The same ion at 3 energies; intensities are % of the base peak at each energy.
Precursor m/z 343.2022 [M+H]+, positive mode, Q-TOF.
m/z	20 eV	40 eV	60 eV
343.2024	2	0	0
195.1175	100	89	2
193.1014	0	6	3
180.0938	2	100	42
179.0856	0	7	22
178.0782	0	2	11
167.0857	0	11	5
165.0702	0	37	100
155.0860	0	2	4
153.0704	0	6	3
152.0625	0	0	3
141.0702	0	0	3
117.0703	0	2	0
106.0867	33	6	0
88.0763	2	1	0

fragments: 195.1175 C15H15+; 180.0938 C14H12+; 179.0856 C14H11+; 178.0782 C14H10+; 106.0867 C4H12NO2+
formula: C20H26N2O3
smiles: COCC(O)CNC(=O)NC(c1ccccc1C)c1ccccc1C
name: 1-[bis(2-methylphenyl)methyl]-3-[(2R)-2-hydroxy-3-methoxypropyl]urea
